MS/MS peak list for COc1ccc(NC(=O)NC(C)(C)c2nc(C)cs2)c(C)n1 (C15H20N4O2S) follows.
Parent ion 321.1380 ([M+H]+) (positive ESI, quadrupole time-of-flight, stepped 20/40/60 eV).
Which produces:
strong (>30%): 140.053 [C7H10NS+] 165.066 [C8H9N2O2+]
medium (5-30%): 150.043 [C7H6N2O2+]
weak (<5%): 73.011 105.045 [C6H5N2+] 122.048 [C6H6N2O+] 133.040 [C7H5N2O+] 157.080 [C7H13N2S+]
